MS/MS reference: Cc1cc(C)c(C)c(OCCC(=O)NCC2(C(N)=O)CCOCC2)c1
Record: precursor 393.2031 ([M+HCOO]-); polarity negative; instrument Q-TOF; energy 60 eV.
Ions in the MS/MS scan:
80.050;0.06
98.061;0.11
133.064;0.05
135.081;1.00
